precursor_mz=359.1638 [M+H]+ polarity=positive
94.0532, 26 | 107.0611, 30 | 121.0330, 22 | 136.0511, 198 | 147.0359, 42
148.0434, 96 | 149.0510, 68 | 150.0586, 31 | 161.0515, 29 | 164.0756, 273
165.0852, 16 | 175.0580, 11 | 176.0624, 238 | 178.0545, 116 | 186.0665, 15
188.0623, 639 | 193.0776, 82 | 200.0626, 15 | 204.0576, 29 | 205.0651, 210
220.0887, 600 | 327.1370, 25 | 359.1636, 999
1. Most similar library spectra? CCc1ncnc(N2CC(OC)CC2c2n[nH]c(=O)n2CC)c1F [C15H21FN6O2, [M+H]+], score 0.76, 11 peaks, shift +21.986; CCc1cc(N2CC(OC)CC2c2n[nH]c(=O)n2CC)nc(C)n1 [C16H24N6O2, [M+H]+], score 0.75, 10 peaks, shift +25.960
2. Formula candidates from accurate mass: C17H19FN6O2 (+3.3 ppm), C17H27O6P (+5.6 ppm), C18H24F2O5 (-7.4 ppm), C12H22N8O3S (+8.3 ppm); 74 CHNOPSFCl formulas within 10 ppm
3. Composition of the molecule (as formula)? C17H19FN6O2
4. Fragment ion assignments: 220.0887 C11H11FN3O+; 188.0623 C10H7FN3+; 176.0624 C9H7FN3+; 149.0510 C8H6FN2+; 148.0434 C8H5FN2+; 147.0359 C8H4FN2+; 136.0511 C6H6N3O+
5. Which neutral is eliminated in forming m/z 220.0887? C6H9N3O
6. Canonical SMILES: CCn1c(C2CC(OC)CN2c2ncnc3ccc(F)cc23)n[nH]c1=O
7. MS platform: Bruker timsTOF Pro 2
8. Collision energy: 20/40/60 eV combined
9. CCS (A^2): 184.1
